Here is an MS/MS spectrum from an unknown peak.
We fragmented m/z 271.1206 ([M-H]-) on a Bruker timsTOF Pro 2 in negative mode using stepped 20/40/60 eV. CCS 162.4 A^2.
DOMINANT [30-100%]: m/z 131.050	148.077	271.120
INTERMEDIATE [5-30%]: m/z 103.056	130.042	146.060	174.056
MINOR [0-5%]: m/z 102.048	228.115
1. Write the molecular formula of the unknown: C14H16N4O2
2. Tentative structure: Cn1cc(NC(=O)NC2CCc3c(O)cccc32)cn1
